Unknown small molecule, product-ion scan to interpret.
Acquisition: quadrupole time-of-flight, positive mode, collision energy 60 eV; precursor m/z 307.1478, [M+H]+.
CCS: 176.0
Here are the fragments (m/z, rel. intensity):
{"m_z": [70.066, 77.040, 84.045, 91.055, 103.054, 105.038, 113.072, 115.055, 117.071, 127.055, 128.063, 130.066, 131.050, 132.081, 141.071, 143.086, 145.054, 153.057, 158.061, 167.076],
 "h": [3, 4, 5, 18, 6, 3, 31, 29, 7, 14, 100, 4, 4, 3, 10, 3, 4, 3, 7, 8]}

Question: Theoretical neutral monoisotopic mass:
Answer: 306.1402
Question: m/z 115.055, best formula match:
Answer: C9H7+
Question: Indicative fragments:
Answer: 77.040 = phenyl
Question: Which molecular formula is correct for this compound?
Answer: C16H22N2O2S
Question: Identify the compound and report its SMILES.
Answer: CC(CS(C)=O)NC(=O)N1CCC=C(c2ccccc2)C1
